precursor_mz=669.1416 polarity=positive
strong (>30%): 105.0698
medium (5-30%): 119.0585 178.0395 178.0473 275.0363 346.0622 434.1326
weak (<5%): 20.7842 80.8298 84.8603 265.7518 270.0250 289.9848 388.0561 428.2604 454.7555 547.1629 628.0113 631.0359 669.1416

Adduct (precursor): [2M+Na]+
Suggest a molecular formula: C14H17N3O2S2
Major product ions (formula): 105.0698 C8H9+
Suggested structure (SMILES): Cc1ccc(CS(=O)(=O)c2nnc(N3CCCC3)s2)cc1
Instrument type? Bruker timsTOF Pro 2
CE: 60 eV
CCS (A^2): 245.2
